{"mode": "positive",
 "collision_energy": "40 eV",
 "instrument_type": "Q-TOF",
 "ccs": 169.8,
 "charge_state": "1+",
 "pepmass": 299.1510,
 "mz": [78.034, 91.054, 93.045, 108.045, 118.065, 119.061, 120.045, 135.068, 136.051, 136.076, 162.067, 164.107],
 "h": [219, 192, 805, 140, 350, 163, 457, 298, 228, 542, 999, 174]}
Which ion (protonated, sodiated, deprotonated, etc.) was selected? [M+H]+
Based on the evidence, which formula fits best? C16H18N4O2
functional_groups: aniline nitrogen, benzene ring, pyridine
Structure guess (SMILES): n1c2ccccn2c(=O)n1CCNc1ccccc1OCC
Title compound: 2-{2-[(2-ethoxyphenyl)amino]ethyl}-2H,3H-[1,2,4]triazolo[4,3-a]pyridin-3-one
